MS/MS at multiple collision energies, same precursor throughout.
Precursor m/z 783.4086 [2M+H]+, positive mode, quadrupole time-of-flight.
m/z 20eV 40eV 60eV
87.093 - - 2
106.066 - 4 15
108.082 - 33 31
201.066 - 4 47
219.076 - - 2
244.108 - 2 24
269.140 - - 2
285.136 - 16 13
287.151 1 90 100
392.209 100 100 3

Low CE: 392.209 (C22H26N5O2+) most intense. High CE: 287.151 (C15H19N4O2+) most intense.
Question: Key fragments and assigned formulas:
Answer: 392.209 C22H26N5O2+, 287.151 C15H19N4O2+, 285.136 C15H17N4O2+, 244.108 C13H14N3O2+, 201.066 C11H9N2O2+, 108.082 C7H10N+, 106.066 C7H8N+
Question: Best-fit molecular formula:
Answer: C22H25N5O2
Question: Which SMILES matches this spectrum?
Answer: COc1ccccc1-c1cc(C(=O)N2CCN(C(C)c3cccnc3)CC2)[nH]n1
